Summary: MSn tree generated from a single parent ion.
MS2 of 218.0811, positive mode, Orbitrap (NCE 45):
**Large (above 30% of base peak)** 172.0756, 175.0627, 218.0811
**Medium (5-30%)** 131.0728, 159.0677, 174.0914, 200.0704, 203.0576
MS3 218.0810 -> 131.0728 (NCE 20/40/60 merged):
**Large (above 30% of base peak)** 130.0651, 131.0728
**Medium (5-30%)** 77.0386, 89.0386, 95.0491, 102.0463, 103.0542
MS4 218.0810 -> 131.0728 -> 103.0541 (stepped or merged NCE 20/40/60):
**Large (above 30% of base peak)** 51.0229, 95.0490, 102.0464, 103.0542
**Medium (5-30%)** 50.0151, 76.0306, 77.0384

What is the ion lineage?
C12H12NO3+ -(C3H3O3)-> C9H9N+ -(CH2N)-> C8H7+
1. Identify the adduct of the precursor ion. [M+H]+
2. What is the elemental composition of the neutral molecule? C12H11NO3
3. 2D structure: COc1ccc2cc(C(=O)O)c(C)nc2c1
